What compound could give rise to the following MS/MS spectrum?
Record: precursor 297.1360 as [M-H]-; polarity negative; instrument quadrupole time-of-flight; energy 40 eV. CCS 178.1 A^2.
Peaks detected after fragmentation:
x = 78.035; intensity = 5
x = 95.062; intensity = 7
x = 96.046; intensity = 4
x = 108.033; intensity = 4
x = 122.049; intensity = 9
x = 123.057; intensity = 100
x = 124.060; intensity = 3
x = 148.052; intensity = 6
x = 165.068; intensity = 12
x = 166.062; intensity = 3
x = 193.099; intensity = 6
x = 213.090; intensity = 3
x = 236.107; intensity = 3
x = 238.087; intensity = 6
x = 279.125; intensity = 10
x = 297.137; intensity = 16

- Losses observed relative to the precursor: H2O (water) to 279.125
- Which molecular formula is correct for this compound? C16H18N4O2
- Assigned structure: Cc1nc(C(=O)NC(c2ccncc2)C2CC2)c(=O)[nH]c1C
